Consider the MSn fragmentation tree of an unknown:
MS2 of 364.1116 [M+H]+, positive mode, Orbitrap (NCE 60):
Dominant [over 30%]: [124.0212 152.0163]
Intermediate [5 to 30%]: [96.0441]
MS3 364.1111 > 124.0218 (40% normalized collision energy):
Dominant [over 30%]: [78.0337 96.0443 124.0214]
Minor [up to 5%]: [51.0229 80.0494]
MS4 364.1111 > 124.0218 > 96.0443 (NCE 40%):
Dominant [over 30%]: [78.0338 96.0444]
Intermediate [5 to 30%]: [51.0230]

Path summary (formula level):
C20H18N3O2S+ -(C14H12N2O2)-> C6H6NS+
Formula: C20H17N3O2S
Smiles: O=C(CSc1ccccn1)NN=Cc1cccc(Oc2ccccc2)c1
Name: N'-(3-phenoxybenzylidene)-2-(2-pyridinylsulfanyl)acetohydrazide
